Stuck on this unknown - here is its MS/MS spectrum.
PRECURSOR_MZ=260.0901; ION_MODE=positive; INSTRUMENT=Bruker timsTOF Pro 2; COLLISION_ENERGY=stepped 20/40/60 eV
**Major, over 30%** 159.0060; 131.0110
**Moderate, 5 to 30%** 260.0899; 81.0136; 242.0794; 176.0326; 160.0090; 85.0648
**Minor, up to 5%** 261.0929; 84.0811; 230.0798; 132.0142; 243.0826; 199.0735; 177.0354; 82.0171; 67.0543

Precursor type [M+H]+; M(neutral) = 260.0901 - 1.0073 = 259.0828 Da.
There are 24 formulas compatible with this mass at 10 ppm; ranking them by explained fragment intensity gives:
C12H12F3NO2 +3.1 ppm, 90%
C7H10FN7O3 -0.4 ppm, 86%
C8H19FNO3PS +8.1 ppm, 85%
C8H14N5O3P -2.3 ppm, 84%
C10H9N7O2 +4.1 ppm, 83%
Best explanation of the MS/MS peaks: C12H12F3NO2 (+3.1 ppm, RDBE 6).
Peak-by-peak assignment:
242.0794 C12H11F3NO+, loss of water (H2O)
230.0798 C11H11F3NO+, loss of formaldehyde (CH2O)
176.0326 C7H5F3NO+, loss of C5H8O
159.0060 C7H2F3O+, loss of C5H11NO
131.0110 C6H2F3+, loss of C6H11NO2
85.0648 C5H9O+, loss of C7H4F3NO
84.0811 C5H10N+, loss of C7H3F3O2
Which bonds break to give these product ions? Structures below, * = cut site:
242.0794 *CCC(NC(=O)c1c(F)ccc(F)c1F)C(*)C
230.0798 *CC(NC(=O)c1c(F)ccc(F)c1F)C(*)C
176.0326 *NC(=O)c1c(F)ccc(F)c1F
159.0060 *C(=O)c1c(F)ccc(F)c1F
Answer: 2,3,6-trifluoro-N-(2-methyloxolan-3-yl)benzamide; C12H12F3NO2; CC1OCCC1NC(=O)c1c(F)ccc(F)c1F
